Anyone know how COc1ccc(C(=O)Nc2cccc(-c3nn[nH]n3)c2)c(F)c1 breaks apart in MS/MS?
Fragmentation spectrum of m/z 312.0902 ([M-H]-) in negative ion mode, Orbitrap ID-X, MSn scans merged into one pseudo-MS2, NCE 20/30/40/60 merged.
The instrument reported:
- ABUNDANT (over 30%): 284.0832	221.0474	220.0396
- LESS ABUNDANT (5 to 30%): 312.0894 [C15H11FN5O2-]	236.0708	192.0448 [C13H6NO-]	164.0500	136.0195	111.0250 [C6H4FO-]
- LOW ABUNDANCE (up to 5%): 224.0708 [C14H10NO2-]	193.0526	41.9981 [CNO-]
